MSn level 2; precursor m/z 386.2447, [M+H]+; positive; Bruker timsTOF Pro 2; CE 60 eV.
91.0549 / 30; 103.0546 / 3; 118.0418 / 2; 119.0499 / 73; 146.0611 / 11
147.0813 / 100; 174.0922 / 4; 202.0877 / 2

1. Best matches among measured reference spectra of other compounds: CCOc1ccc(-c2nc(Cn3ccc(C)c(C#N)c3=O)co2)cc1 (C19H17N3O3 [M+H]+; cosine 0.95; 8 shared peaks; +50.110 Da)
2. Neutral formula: C22H31N3O3
3. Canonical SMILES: CCOc1ccc(-c2nc(CN3CCC(CN4CCOCC4)CC3)co2)cc1
